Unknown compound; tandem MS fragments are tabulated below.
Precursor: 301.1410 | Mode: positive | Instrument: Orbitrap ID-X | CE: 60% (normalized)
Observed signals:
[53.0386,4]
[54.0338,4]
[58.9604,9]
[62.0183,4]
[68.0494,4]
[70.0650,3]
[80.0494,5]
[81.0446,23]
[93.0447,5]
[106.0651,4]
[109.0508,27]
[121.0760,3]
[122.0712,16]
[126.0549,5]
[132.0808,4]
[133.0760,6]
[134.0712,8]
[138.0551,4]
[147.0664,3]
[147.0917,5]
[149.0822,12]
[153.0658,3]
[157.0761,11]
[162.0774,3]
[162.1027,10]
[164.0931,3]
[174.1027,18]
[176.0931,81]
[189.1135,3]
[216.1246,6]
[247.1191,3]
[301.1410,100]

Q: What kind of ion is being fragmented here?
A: [M+H]+
Q: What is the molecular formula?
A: C14H16N6O2
Q: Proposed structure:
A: Cc1nc2ncnn2c(N2CC3C(=O)N(C)C(=O)C3C2)c1C
